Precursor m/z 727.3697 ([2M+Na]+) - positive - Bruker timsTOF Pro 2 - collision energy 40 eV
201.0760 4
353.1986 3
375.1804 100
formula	C20H24N4O2
precursor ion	C40H48N8NaO4+
fragments	201.0760 C10H9N4O+
smiles	Cc1ccc(C2(c3noc(-c4cc(C(C)C)[nH]n4)n3)CCOCC2)cc1
